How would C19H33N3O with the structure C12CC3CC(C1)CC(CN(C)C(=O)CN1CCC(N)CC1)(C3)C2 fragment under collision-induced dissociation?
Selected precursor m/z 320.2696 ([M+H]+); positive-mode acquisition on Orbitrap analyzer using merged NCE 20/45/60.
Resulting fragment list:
peak_mz=320.2694 ab=100, peak_mz=70.0649 ab=93, peak_mz=113.1071 ab=59, peak_mz=96.0805 ab=33, peak_mz=44.0494 ab=15, peak_mz=303.2433 ab=7, peak_mz=149.1322 ab=5, peak_mz=98.0962 ab=3, peak_mz=192.1745 ab=2
